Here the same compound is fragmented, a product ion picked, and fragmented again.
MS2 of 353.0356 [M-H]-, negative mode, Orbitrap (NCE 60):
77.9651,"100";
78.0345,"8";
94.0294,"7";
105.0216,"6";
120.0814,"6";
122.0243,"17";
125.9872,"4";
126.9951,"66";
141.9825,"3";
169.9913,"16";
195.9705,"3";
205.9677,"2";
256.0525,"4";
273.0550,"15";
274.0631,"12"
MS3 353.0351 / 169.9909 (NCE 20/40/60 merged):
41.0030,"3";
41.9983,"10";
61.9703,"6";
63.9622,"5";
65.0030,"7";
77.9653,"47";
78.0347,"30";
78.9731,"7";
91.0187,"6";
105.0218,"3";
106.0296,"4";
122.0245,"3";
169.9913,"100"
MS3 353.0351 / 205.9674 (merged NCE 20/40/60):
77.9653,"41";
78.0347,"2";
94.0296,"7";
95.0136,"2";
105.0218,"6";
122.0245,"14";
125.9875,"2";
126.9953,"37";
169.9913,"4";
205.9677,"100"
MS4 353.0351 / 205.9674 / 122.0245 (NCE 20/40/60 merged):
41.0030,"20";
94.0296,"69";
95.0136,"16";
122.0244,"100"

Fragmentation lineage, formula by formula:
C15H14ClN2O4S-, minus C9H10ClNO gives C6H4NO3S-
C15H14ClN2O4S-, minus C9H9NO gives C6H5ClNO3S-
Formula	C15H15ClN2O4S
Name	Xipamide
Smiles	Cc1cccc(C)c1NC(=O)c1cc(S(N)(=O)=O)c(Cl)cc1O
